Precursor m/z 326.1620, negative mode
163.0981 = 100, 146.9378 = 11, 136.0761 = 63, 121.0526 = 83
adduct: [M-H]-
formula: C17H21N5O2
smiles: N(C(=O)Nc1cnc(N2CCCC2)nc1)c1cc(C)ccc1OC
instrument: Orbitrap ID-X
collision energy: NCE 30%
